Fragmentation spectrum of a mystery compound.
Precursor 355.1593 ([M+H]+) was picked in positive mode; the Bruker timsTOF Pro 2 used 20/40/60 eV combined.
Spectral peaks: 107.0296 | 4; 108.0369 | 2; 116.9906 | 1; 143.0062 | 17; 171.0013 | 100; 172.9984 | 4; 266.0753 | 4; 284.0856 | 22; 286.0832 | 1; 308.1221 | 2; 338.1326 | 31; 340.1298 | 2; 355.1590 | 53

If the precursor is [M+H]+, then M = 355.1593 - 1.0073 = 354.1520 Da.
Taking C18H24ClFN2O2 from the 66 candidates at 10 ppm (+2.8 ppm error, RDBE 7).
The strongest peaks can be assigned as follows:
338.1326 C18H22ClFNO2+, loss of ammonia (H3N)
284.0856 C14H16ClFNO2+, loss of C4H9N
266.0753 C14H14ClFNO+, loss of C4H11NO
171.0013 C8H5ClFO+, loss of C10H20N2O
143.0062 C7H5ClF+, loss of C11H20N2O2
107.0296 C7H4F+, loss of C11H21ClN2O2
Cleavage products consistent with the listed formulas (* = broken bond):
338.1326 *C1CCOC(C2CCN(C(=O)c3ccc(C)c(Cl)c3F)CC2)C1
284.0856 *OC(*)C1CCN(C(=O)c2ccc(C)c(Cl)c2F)CC1
266.0753 *C(*)C1CCN(C(=O)c2ccc(C)c(Cl)c2F)CC1
171.0013 *C(=O)c1ccc(C)c(Cl)c1F
The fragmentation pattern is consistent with Cc1ccc(C(=O)N2CCC(C3CC(N)CCO3)CC2)c(F)c1Cl, formula C18H24ClFN2O2.
